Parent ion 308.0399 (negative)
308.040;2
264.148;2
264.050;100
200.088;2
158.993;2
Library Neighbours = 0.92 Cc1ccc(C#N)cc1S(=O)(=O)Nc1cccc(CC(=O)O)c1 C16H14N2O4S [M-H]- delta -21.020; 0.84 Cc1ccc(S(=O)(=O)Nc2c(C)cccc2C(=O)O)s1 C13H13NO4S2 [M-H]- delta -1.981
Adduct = [M-H]-
Neutral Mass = 309.0471
Formula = C14H12FNO4S
Rdbe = 9
Smiles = O=C(O)Cc1cccc(NS(=O)(=O)c2ccc(F)cc2)c1
Instrument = Bruker timsTOF Pro 2
Collision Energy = 20 eV
Ccs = 165.6
